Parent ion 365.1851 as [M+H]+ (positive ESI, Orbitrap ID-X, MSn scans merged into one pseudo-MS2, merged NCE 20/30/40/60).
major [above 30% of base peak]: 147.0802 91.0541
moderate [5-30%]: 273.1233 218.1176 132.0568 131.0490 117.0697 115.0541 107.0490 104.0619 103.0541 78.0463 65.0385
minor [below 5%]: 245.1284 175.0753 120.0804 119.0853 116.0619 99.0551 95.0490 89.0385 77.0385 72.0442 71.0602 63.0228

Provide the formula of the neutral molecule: C22H24N2O3. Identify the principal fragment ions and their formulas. 273.1233 C15H17N2O3+; 218.1176 C13H16NO2+; 147.0802 C10H11O+; 115.0541 C9H7+; 91.0541 C7H7+. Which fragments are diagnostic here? 107.0490 = hydroxybenzyl, 91.0541 = benzyl/tropylium. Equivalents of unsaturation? 12. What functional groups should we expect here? amide; lactam; methoxy; benzene ring; piperazine. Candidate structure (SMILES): COc1ccc2c(c1)C(C(=O)N1CCNC(=O)C1c1ccccc1C)CC2. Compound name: 4-(6-methoxy-2,3-dihydro-1H-indene-1-carbonyl)-3-(2-methylphenyl)piperazin-2-one.
